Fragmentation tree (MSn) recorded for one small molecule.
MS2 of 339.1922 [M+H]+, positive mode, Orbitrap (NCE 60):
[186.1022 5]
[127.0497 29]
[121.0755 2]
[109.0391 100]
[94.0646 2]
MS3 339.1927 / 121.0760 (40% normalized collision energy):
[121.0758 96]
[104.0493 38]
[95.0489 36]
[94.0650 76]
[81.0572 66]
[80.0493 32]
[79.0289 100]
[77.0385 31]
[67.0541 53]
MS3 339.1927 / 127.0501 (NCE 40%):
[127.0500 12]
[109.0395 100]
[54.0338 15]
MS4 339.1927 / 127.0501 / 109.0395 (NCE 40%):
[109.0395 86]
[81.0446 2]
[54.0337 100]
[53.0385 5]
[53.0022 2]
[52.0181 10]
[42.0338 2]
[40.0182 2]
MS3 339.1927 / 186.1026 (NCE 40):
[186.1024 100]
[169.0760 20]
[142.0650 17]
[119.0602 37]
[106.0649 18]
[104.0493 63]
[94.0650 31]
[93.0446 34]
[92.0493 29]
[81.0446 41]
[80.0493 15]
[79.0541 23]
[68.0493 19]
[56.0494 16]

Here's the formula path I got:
C18H23N6O+, minus C11H14N4O gives C7H9N2+
C18H23N6O+, minus C7H11N3O gives C11H12N3+
1. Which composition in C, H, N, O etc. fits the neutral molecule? C18H22N6O
2. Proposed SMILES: C1C2CN(c3ccc(C4CC4)nn3)CC2CN1C(=O)c1ccn(C)n1
